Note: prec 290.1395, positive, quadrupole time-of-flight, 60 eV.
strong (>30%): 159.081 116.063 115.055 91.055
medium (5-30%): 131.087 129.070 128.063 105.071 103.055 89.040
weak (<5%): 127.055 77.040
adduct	[M+H]+
formula	C16H19NO4
groups	ester; amide; methoxy; benzene ring; furan
smiles	COC(=O)C(C)NC(=O)Cc1coc2cc(C)c(C)cc12
